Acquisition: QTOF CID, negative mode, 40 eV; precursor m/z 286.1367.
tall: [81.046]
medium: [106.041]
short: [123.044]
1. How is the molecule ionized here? [M-H]-
2. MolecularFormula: C16H18FN3O
3. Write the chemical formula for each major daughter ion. 106.041 C5H4N3-; 81.046 C4H5N2-
4. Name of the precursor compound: N-[cyclopropyl(4-fluoro-3-methylphenyl)methyl]-5-methyl-1H-pyrazole-4-carboxamide
5. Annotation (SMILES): Cc1cc(C(NC(=O)c2cn[nH]c2C)C2CC2)ccc1F
